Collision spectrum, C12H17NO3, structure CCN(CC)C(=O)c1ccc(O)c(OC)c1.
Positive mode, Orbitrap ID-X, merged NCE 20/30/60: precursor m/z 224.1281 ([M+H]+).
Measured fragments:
{"m_z": [151.039,224.128,100.075,72.044,141.054,108.020,44.013,74.096], "ab": [100,40,15,10,9,9,8,7], "label": ["C8H7O3+","C12H18NO3+","C5H10NO+","C3H6NO+","","C6H4O2+","","C4H12N+"]}
